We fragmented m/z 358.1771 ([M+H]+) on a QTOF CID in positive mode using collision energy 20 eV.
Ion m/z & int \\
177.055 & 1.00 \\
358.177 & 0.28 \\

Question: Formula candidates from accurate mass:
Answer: C19H23N3O4 (+2.7 ppm), C9H21F6N7O (-3.8 ppm), C12H20FN9O3 (+7.0 ppm), C12H28N3O7P (+9.3 ppm), C16H25ClFN5O (-9.4 ppm); 53 CHNOPSFCl formulas within 10 ppm
Question: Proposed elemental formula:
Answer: C19H23N3O4
Question: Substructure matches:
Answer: amide; benzene ring; piperidine
Question: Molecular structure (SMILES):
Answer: Cc1nnc(C2CCCN(C(=O)c3ccc4c(c3)OCCCO4)C2C)o1
